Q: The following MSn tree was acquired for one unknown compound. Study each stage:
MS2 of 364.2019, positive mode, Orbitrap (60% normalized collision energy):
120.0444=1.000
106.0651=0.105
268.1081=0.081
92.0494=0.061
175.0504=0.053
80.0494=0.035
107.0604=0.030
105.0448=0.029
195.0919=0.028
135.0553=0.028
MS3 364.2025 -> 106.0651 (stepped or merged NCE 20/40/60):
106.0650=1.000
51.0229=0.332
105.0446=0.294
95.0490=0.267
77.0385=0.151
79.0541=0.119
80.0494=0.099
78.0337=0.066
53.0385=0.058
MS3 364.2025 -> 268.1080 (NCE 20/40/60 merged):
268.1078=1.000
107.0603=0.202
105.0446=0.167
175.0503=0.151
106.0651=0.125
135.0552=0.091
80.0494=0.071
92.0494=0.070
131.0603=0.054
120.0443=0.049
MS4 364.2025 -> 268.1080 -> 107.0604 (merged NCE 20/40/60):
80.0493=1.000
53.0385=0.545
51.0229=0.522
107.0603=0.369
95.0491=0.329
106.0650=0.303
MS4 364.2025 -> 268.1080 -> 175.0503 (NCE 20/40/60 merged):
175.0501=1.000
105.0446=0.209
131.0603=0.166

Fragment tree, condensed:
C22H26N3O2+ -(C15H18N2O2)-> C7H8N+
C22H26N3O2+ -(C7H12)-> C15H14N3O2+ -(C9H7NO2)-> C6H7N2+
C22H26N3O2+ -(C7H12)-> C15H14N3O2+ -(C6H7N)-> C9H7N2O2+
Adduct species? [M+H]+
Proposed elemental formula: C22H25N3O2
Molecule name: 4-(CYCLOHEXYLMETHYL)-1-PHENYL-3-(PYRIDIN-3-YL)PIPERAZINE-2,5-DIONE
SMILES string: O=C1C(c2cccnc2)N(CC2CCCCC2)C(=O)CN1c1ccccc1
